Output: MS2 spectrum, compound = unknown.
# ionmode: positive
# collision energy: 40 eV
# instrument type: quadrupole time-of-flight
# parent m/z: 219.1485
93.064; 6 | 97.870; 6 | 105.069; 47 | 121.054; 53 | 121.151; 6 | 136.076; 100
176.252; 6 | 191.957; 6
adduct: [M+H-CH3OH]+
formula: C14H22N2O2
smiles: CCc1c(C(=O)NC2CCC2COC)ccn1C
name: 2-ethyl-N-[(1R,2S)-2-(methoxymethyl)cyclobutyl]-1-methyl-1H-pyrrole-3-carboxamide
